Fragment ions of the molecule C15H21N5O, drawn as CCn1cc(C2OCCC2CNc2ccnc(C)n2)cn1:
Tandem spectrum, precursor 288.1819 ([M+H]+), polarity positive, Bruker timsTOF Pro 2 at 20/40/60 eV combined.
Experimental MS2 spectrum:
81.045 11 C4H5N2+
93.045 2 C5H5N2+
109.077 3 C6H9N2+
110.073 4 C5H8N3+
122.072 100 C6H8N3+
167.119 32 C9H15N2O+
179.119 11 C10H15N2O+
288.182 13 C15H22N5O+
